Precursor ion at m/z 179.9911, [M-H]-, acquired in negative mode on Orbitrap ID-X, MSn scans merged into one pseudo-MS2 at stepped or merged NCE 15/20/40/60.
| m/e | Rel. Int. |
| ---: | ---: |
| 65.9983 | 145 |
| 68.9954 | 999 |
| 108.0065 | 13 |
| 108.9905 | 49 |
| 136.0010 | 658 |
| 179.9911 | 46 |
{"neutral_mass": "180.9987", "candidate_formulas": "C5H2F3NO3 (-1.7 ppm), C8HF2NO2 (+4.7 ppm)", "formula": "C5H2F3NO3", "fragments": "136.0010 C4HF3NO-, 68.9954 CF3-, 65.9983 C3NO-", "groups": "carboxylic acid; trifluoromethyl", "smiles": "C(=O)(O)c1coc(C(F)(F)F)n1"}
